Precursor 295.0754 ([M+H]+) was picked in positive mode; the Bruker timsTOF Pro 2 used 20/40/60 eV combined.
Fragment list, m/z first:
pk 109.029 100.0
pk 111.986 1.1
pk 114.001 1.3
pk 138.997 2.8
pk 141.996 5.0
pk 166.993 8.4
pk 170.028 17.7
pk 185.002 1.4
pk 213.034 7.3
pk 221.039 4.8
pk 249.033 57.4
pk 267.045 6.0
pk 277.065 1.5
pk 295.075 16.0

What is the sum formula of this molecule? C13H14N2O4S. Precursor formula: C13H15N2O4S+. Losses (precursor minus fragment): C2H6O (ethanol) to 249.033. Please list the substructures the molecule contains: ester; amide; furan; thiazole. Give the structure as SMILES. CCOC(=O)c1csc(CNC(=O)c2ccc(C)o2)n1.
